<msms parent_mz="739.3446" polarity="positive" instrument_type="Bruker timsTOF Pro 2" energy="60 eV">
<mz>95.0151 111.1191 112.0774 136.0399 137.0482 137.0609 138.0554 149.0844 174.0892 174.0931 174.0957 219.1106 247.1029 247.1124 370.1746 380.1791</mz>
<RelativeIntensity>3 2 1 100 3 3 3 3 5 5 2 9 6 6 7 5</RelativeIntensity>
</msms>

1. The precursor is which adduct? [2M+H]+
2. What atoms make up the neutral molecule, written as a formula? C20H23N3O4
3. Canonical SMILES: COc1ccc(C(=O)N2CCC(C(=O)Nc3ccccc3OC)CC2)cn1
